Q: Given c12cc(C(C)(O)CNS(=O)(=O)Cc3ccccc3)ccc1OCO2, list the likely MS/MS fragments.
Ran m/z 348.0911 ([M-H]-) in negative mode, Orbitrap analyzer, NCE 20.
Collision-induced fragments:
STRONG at m/z 348.0900 [C17H18NO5S-].
MEDIUM at m/z 63.9619 [O2S-], 170.0273 [C7H8NO2S-], 226.0534 [C10H12NO3S-].
WEAK at m/z 155.0164 [C7H7O2S-].
